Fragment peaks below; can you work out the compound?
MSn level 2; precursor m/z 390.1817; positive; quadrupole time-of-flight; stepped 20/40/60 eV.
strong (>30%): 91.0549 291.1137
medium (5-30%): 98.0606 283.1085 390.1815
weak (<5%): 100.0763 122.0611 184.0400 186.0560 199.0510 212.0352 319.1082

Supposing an [M+H]+ ion, M works out to 390.1817 - 1.0073 = 389.1744 Da.
Q: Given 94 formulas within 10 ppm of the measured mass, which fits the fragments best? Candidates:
C16H23N9OS -0.5 ppm, 99%
C23H23N3O3 +1.2 ppm, 100%
C21H28NO4P -3.0 ppm, 100%
C18H24ClN7O +3.4 ppm, 100%
C17H24N7O2P +3.9 ppm, 100%
Equal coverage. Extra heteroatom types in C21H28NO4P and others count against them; C23H23N3O3 stands (+1.2 ppm, RDBE 14).
Going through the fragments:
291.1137 C18H15N2O2+, loss of C5H9NO
283.1085 C16H15N2O3+, loss of C7H9N
184.0400 C11H6NO2+, loss of C12H18N2O
122.0611 C7H8NO+, loss of C16H16N2O2
98.0606 C5H8NO+, loss of C18H16N2O2
91.0549 C7H7+, loss of C16H17N3O3; benzyl/tropylium
Parts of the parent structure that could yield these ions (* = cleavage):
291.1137 *C12CCC(=O)N1c1ccccc1C(=O)N2Cc1ccccc1
283.1085 *C(=O)c1ccccc1N1C(=O)CCC1(*)C(=O)N(C)C1CC1
98.0606 *C(=O)N(C)C1CC1
91.0549 *Cc1ccccc1
Structure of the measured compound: 4-benzyl-N-cyclopropyl-N-methyl-1,5-dioxo-1H,2H,3H,3aH,4H,5H-pyrrolo[1,2-a]quinazoline-3a-carboxamide, C23H23N3O3, CN(C(=O)C12CCC(=O)N1c1ccccc1C(=O)N2Cc1ccccc1)C1CC1.
